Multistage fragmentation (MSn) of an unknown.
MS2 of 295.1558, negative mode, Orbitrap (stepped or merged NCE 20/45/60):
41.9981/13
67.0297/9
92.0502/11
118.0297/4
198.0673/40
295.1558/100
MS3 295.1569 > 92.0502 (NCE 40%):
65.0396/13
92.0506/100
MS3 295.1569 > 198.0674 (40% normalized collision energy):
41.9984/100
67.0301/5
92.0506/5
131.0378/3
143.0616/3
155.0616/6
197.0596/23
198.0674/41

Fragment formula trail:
C17H19N4O- -(C11H13N3O)-> C6H6N-
C17H19N4O- -(C6H11N)-> C11H8N3O-
Q: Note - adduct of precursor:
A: [M-H]-
Q: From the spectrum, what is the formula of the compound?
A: C17H20N4O
Q: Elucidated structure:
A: O=C(Nc1cccc(Cn2ccnc2)c1)N1C2CCC1CC2
